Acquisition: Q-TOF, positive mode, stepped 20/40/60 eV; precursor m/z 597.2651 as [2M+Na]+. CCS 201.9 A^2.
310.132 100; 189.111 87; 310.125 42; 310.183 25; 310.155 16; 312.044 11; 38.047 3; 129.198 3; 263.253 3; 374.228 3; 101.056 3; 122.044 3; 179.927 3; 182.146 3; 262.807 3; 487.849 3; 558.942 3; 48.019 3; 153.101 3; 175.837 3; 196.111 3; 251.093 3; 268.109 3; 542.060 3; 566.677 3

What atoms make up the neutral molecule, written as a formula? C14H17N5O2. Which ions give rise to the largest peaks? 189.111 C8H14N4Na+. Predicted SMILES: O=C(NCCc1nnc2n1CCCC2)c1ncccc1O.
